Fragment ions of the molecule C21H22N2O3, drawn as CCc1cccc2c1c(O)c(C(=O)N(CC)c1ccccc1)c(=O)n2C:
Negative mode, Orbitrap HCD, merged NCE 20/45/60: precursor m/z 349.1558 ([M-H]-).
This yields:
dominant (> 30 %): 349.1540 [C21H21N2O3-]	120.0814 [C8H10N-]. intermediate (5–30 %): 118.0658 [C8H8N-]	92.0501 [C6H6N-]. minor (≤ 5 %): 93.0341.
